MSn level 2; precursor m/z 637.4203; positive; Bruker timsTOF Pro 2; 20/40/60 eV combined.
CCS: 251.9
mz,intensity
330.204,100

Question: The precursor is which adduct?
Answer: [2M+Na]+
Question: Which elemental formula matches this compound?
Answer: C18H29NO3
Question: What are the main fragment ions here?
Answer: 330.204 C18H29NNaO3+
